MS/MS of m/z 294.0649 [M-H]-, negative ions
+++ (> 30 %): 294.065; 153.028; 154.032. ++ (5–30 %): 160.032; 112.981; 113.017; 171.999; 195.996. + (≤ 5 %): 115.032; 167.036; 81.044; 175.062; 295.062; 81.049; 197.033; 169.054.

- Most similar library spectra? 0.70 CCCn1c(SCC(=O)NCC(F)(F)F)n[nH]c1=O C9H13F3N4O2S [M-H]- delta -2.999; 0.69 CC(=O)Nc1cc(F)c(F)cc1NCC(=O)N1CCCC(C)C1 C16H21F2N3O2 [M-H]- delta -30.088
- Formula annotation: C9H12F3N5OS
- Which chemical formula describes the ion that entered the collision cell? C9H11F3N5OS-
- Enter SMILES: FC(F)(F)CNC(=O)CSc1nnc(N)n1CC=C
- Instrument: Bruker timsTOF Pro 2
- Which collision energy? 20 eV
- Collision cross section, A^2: 160.8
